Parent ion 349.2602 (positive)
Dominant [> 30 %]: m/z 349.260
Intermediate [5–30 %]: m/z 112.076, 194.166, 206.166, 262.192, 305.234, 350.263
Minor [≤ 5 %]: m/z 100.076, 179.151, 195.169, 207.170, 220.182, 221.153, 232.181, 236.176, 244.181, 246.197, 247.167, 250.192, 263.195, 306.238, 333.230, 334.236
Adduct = [M+H]+
Formula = C19H32N4O2
Precursor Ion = C19H33N4O2+
Fragments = 334.236 C18H30N4O2+; 305.234 C17H29N4O+; 262.192 C15H24N3O+; 246.197 C15H24N3+; 236.176 C13H22N3O+; 206.166 C12H20N3+; 194.166 C11H20N3+; 112.076 C6H10NO+
Neutral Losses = CH3 (a methyl radical) to 334.236, C4H9NO (morpholine) to 262.192
Smiles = CC(C)c1nc(N2CC(O)C(N3CCOCC3)C2)cc(C(C)(C)C)n1
Name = rac-(3R,4R)-1-[6-tert-butyl-2-(propan-2-yl)pyrimidin-4-yl]-4-(morpholin-4-yl)pyrrolidin-3-ol
Instrument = Bruker timsTOF Pro 2
Collision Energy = 40 eV
Ccs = 195.4
